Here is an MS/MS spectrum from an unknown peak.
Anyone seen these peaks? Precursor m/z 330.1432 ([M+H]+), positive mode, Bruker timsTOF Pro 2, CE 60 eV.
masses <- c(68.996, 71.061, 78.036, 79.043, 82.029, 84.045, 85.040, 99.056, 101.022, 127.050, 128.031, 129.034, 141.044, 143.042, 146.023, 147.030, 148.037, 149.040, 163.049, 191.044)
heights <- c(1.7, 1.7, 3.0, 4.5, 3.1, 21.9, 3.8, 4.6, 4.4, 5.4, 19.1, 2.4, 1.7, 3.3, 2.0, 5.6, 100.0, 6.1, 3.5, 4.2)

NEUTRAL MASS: 329.1351
PRECURSOR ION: C15H19F3N3O2+
FORMULA: C15H18F3N3O2
RDBE: 7
GROUPS: amide; lactam; pyridine; trifluoromethyl
NAME: N-(1-tert-butyl-5-oxopyrrolidin-3-yl)-3-(trifluoromethyl)pyridine-4-carboxamide
SMILES: CC(C)(C)N1CC(NC(=O)c2ccncc2C(F)(F)F)CC1=O
